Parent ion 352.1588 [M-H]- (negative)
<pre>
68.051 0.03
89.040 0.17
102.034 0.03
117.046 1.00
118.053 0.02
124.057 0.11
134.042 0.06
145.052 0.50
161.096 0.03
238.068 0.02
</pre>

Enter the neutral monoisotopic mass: 353.1652. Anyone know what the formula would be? C19H20FN5O. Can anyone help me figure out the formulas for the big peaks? 145.052 C7H5N4-; 134.042 C8H5FN-; 124.057 C7H7FN-. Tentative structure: Cc1ccc(F)cc1NC(=O)C(C(C)C)n1nnc(-c2ccccc2)n1. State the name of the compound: N-(5-fluoro-2-methylphenyl)-3-methyl-2-(5-phenyl-2H-1,2,3,4-tetrazol-2-yl)butanamide. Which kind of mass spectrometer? Bruker timsTOF Pro 2. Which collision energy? 40 eV. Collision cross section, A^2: 188.8.
